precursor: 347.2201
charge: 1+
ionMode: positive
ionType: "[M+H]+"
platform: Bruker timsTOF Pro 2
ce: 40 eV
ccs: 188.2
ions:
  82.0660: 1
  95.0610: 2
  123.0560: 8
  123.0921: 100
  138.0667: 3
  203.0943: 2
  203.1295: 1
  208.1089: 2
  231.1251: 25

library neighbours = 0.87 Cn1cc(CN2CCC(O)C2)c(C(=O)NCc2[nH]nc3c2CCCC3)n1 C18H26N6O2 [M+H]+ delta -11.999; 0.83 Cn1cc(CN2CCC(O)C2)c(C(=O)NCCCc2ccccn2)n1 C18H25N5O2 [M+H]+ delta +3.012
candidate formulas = C12H29F3N6S (+0.5 ppm), C17H26N6O2 (+3.2 ppm), C11H28F2N6O4 (-3.4 ppm), C22H28F2O (+5.8 ppm), C17H28F6 (+9.5 ppm); 27 CHNOPSFCl formulas within 10 ppm
formula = C17H26N6O2
precursor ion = C17H27N6O2+
smiles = CCc1nn(C)cc1CNC(=O)c1nn(C)cc1CN1CCC(O)C1
